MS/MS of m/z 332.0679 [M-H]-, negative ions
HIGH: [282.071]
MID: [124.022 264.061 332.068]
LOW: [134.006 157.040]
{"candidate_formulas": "C16H13F2N3OS (+1.3 ppm), C12H12N7O3P (+3.8 ppm), C7H12F4N7O2P (+7.7 ppm); 82 CHNOPSFCl formulas within 10 ppm", "formula": "C16H13F2N3OS", "rdbe": "11", "name": "2-[(3-cyanophenyl)amino]-N-{2-[(difluoromethyl)sulfanyl]phenyl}acetamide", "smiles": "N#Cc1cccc(NCC(=O)Nc2ccccc2SC(F)F)c1", "instrument": "Bruker timsTOF Pro 2", "collision_energy": "20 eV", "ccs": "174.8"}
